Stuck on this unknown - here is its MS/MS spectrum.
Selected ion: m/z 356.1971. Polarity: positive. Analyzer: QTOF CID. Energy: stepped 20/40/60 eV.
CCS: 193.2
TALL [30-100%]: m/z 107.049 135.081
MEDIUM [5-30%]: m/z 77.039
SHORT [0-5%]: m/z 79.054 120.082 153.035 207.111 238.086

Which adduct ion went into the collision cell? [M+H]+
Interpret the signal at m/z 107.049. C7H7O+
Anything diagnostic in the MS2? 107.049 = hydroxybenzyl; 77.039 = phenyl
Based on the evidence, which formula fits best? C20H25N3O3
Present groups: amide, tertiary amine, benzene ring
Which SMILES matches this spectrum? CCOc1ccc(CN(C)CC(=O)Nc2ccc(NC(C)=O)cc2)cc1
Identified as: N-(4-acetamidophenyl)-2-{[(4-ethoxyphenyl)methyl](methyl)amino}acetamide
